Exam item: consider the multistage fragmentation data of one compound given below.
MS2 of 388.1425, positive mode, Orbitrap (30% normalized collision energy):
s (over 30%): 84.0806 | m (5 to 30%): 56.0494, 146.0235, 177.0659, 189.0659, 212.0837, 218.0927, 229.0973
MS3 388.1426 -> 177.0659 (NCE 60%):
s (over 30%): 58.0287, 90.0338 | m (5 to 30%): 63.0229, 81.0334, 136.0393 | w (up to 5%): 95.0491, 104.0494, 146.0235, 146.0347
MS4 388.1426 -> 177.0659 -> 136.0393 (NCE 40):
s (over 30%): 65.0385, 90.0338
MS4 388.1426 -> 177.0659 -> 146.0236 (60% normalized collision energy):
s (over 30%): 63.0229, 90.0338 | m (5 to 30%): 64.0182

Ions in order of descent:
C20H23ClN3O3+ -(C11H14ClNO)-> C9H9N2O2+ -(C2H3N)-> C7H6NO2+
C20H23ClN3O3+ -(C11H14ClNO)-> C9H9N2O2+ -(CH5N)-> C8H4NO2+
- The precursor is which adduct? [M+H]+
- Proposed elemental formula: C20H22ClN3O3
- Which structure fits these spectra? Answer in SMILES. CNC(=O)c1cccc(NC(=O)N2CCC(Oc3ccccc3Cl)CC2)c1
